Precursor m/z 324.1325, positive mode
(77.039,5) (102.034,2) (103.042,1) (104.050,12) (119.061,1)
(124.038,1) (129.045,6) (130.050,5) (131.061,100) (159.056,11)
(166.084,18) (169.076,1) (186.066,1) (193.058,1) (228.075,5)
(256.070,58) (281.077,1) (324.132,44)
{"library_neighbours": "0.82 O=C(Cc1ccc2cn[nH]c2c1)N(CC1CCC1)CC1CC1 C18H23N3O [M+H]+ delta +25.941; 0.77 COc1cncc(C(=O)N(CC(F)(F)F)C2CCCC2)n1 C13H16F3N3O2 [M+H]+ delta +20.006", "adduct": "[M+H]+", "candidate_formulas": "C16H16F3N3O (+2.1 ppm), C10H18F5N3O3 (-5.0 ppm), C9H13F4N9 (+6.9 ppm), C11H19F2N5O2S (+7.6 ppm), C13H20F3N3OS (-8.3 ppm); 42 CHNOPSFCl formulas within 10 ppm", "formula": "C16H16F3N3O", "fragments": "256.070 C11H9F3N3O+, 228.075 C10H9F3N3+, 166.084 C7H11F3N+, 159.056 C9H7N2O+, 131.061 C8H7N2+, 129.045 C8H5N2+, 77.039 C6H5+", "diagnostic_ions": "77.039 = phenyl", "smiles": "CC(C1CC1)N(CC(F)(F)F)C(=O)c1cnc2ccccc2n1", "instrument": "Bruker timsTOF Pro 2", "collision_energy": "stepped 20/40/60 eV", "ccs": "170.3"}
